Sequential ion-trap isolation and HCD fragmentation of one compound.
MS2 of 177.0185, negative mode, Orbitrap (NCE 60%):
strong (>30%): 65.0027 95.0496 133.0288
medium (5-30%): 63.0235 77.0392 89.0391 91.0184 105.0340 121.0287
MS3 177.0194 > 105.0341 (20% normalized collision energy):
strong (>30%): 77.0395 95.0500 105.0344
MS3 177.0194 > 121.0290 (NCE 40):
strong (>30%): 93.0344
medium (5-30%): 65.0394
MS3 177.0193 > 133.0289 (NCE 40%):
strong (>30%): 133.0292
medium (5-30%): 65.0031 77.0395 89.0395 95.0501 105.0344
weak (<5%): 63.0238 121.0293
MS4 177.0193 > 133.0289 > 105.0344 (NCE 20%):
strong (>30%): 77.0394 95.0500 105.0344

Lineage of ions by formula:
C9H5O4- -(C2O3)-> C7H5O-
C9H5O4- -(C2O2)-> C7H5O2-
C9H5O4- -(CO2)-> C8H5O2- -(CO)-> C7H5O-
adduct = [M-H]-
formula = C9H6O4
smiles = O=C(O)c1coc2cccc(O)c12
